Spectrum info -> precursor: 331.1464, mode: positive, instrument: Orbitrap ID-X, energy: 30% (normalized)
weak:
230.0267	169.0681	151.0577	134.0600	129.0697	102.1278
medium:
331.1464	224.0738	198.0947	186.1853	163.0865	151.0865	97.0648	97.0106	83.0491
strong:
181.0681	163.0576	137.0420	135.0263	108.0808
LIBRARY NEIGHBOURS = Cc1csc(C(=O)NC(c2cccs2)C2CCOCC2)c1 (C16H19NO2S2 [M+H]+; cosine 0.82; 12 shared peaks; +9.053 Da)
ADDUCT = [M+H]+
CANDIDATE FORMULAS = C20H23ClO2 (+1.4 ppm), C19H23O3P (+1.9 ppm), C18H22N2O2S (-3.3 ppm), C16H21F3N2S (+4.1 ppm); 30 CHNOPSFCl formulas within 5 ppm
FORMULA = C18H22N2O2S
FRAGMENTS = 163.0576 C10H11S+; 135.0263 C8H7S+; 108.0808 C7H10N+
SMILES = Cc1ccccc1NC(=O)NCC1(c2cccs2)CCOCC1
